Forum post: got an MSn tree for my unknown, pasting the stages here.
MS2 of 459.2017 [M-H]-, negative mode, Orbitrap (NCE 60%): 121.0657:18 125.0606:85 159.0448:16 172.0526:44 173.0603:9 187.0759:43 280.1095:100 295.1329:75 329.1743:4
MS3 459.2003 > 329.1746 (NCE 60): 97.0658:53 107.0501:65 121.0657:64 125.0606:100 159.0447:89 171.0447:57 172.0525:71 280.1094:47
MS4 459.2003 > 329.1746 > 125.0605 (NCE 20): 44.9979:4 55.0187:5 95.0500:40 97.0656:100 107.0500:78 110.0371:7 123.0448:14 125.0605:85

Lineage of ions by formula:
C25H31O8- -(C5H6O4)-> C20H25O4- -(C13H16O2)-> C7H9O2-
- Empirical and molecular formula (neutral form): C25H32O8
- Into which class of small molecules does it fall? Pregnane steroids
- Top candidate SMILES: CC12C=CC(=O)C=C1CCC1C2C(O)CC2(C)C1CCC2(O)C(=O)COC(=O)CCC(=O)O
- Which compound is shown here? Prednisolone hemisuccinate
